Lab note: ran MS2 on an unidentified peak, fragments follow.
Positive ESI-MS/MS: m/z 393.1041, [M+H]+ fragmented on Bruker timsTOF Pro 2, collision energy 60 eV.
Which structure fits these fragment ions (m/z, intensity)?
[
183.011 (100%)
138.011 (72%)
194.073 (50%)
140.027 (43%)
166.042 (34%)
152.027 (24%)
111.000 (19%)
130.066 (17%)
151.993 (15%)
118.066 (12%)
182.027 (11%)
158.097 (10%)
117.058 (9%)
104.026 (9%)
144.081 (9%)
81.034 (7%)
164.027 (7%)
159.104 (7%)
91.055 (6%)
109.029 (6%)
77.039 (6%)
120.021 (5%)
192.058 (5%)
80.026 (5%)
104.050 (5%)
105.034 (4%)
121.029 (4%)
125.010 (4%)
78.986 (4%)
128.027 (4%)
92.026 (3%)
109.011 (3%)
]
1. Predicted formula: C19H21ClN2O3S
2. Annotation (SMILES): CS(=O)(=O)c1ccccc1C(=O)NC1CCCN(c2ccccc2Cl)C1
3. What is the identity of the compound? N-[1-(2-chlorophenyl)piperidin-3-yl]-2-methanesulfonylbenzamide
